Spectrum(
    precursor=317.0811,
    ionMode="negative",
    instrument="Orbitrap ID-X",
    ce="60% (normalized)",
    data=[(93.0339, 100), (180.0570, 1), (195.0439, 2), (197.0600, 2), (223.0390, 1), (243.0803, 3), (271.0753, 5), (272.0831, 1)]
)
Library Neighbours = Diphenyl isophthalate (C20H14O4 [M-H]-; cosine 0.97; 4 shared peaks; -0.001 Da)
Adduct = [M-H]-
Neutral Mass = 318.0892
Candidate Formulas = C8H14F4N6OS (-0.7 ppm), C21H15FS (+1.7 ppm), C12H24ClFO2S2 (-2.0 ppm), C20H14O4 (-2.6 ppm), C9H16F2N2O8 (+2.8 ppm); 37 CHNOPSFCl formulas within 5 ppm
Formula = C20H14O4
Fragments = 271.0753 C19H11O2-, 93.0339 C6H5O-
Neutral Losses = CH2O2 (formic acid (or H2O + CO)) to 271.0753
Class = Benzofuranones
Name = phenolphthalein
Smiles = O=C1OC(c2ccc(O)cc2)(c2ccc(O)cc2)c2ccccc21
